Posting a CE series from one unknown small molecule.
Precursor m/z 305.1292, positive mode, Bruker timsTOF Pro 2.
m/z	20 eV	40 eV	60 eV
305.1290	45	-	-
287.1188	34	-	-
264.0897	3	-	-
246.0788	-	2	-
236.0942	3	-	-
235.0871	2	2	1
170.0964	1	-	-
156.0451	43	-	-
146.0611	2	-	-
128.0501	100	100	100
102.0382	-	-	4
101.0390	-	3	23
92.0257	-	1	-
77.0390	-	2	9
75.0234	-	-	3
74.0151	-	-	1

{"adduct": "[M+H]+", "fragments": "287.1188 C19H15N2O+, 156.0451 C10H6NO+, 128.0501 C9H6N+", "formula": "C19H16N2O2", "smiles": "C=CCOc1cccc(NC(=O)c2nccc3ccccc23)c1"}
